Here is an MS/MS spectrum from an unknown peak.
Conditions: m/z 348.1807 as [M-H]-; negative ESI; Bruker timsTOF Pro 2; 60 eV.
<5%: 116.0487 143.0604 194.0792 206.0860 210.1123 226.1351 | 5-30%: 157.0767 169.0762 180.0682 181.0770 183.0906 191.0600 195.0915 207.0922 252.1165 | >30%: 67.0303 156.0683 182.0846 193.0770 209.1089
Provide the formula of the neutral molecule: C20H23N5O
Structure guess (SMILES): CCn1nccc1C(=O)N1CCCCC1c1nc(-c2ccccc2)c[nH]1
